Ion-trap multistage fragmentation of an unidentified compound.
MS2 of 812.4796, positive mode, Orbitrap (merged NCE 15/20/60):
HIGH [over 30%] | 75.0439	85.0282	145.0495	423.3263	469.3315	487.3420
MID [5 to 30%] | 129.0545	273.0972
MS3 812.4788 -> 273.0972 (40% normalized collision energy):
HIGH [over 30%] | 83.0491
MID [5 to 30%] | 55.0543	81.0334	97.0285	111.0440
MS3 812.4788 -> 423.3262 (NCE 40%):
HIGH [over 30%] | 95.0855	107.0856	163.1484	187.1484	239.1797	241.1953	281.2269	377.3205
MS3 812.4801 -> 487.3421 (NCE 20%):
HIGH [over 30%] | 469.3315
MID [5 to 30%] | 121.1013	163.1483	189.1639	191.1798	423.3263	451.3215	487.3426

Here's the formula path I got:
C42H70NO14+ -(C30H53NO7)-> C12H17O7+
C42H70NO14+ -(C13H27NO12)-> C29H43O2+
C42H70NO14+ -(C12H23NO9)-> C30H47O5+
adduct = [M+NH4]+
formula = C42H66O14
np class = Terpenoids > Triterpenoids
name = Quinovic acid glycoside 2
smiles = CC1CCC2(C(=O)O)CCC3(C(=O)O)C(=CCC4C5(C)CCC(OC6OC(C)C(O)C(OC7OC(CO)C(O)C(O)C7O)C6O)C(C)(C)C5CCC43C)C2C1C
